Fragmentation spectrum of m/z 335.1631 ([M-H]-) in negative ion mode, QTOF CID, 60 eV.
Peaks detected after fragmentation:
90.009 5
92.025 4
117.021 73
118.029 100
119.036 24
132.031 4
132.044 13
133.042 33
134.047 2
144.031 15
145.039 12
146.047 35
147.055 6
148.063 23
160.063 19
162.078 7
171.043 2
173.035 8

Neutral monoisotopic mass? 336.1699
Precursor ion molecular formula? C18H19N6O-
Which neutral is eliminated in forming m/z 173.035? C11H16N
Which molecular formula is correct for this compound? C18H20N6O
Contained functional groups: amide, benzene ring, imidazole, pyrimidine
Structural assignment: CN(CC(=O)NCC1CC1c1ccccc1)c1ncnc2nc[nH]c12
